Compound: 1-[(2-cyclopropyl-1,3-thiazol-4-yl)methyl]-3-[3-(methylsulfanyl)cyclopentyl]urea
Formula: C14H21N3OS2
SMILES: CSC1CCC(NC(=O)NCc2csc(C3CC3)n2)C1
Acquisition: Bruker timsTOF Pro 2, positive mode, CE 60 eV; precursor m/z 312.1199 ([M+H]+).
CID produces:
<pre>
m/z: 70.9951, I: 999, label: C3H3S+
m/z: 138.0377, I: 970, label: C7H8NS+
m/z: 68.0496, I: 160, label: C4H6N+
m/z: 67.0543, I: 143, label: C5H7+
m/z: 140.0332, I: 50
m/z: 123.0143, I: 44, label: C6H5NS+
m/z: 137.0291, I: 35, label: C7H7NS+
</pre>
